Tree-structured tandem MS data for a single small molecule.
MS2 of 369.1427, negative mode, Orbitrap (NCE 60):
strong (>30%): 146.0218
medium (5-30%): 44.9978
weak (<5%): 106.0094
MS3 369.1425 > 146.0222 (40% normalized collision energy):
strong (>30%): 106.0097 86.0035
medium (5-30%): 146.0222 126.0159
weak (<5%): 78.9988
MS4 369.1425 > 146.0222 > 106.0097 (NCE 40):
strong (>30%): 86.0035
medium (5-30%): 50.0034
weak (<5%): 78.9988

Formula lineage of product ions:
C18H20F3N2O3- -(C12H17NO3)-> C6H3F3N- -(F2H2)-> C6HFN-
{"adduct": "[M+HCOO]-", "formula": "C17H19F3N2O", "smiles": "C1C2CC3CC1CC(NC(=O)Nc1ccc(F)c(F)c1F)(C2)C3"}
